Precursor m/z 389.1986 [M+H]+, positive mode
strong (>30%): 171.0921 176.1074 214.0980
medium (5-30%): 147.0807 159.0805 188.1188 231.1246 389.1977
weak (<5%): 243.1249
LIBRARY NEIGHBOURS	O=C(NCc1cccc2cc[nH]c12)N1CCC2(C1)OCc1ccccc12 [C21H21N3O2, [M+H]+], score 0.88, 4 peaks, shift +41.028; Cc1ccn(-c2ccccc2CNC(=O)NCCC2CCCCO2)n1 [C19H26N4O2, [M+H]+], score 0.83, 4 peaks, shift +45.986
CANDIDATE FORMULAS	C23H24N4O2 (+3.6 ppm), C15H34ClFN4S2 (+4.1 ppm), C20H28ClF3N2 (+5.2 ppm), C16H21FN10O (+7.6 ppm), C17H29ClN4O4 (+9.2 ppm); 89 CHNOPSFCl formulas within 10 ppm
FORMULA	C23H24N4O2
GROUPS	phenol, urea, benzene ring, pyrazole
SMILES	O=C(NC(C)c1ccccc1-n1cccn1)N1CC=C(c2ccc(O)cc2)CC1
INSTRUMENT	Bruker timsTOF Pro 2
COLLISION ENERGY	20 eV
CCS	203.2
